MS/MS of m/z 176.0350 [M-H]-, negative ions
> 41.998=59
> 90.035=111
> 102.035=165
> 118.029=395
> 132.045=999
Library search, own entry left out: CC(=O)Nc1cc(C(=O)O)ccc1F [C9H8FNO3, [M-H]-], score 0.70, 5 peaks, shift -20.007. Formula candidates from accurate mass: C7H9F2NS (-0.6 ppm), C9H7NO3 (-1.8 ppm), C4H8ClN5O (+3.0 ppm). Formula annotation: C9H7NO3. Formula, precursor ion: C9H6NO3-. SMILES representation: O=C(O)Cc1noc2ccccc12. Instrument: Orbitrap ID-X, MSn scans merged into one pseudo-MS2. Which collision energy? stepped or merged NCE 15/20/40/60.
